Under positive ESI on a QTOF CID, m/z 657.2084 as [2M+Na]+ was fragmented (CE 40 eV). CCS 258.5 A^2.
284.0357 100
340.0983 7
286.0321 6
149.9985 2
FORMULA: C17H19NO3S
FRAGMENTS: 340.0983 C17H19NNaO3S+, 284.0357 C13H11NNaO3S+
SMILES: CC(C)(C)OC(=O)C(NC(=O)c1cccs1)c1ccccc1
NAME: tert-butyl (2S)-2-phenyl-2-[(thiophen-2-yl)formamido]acetate
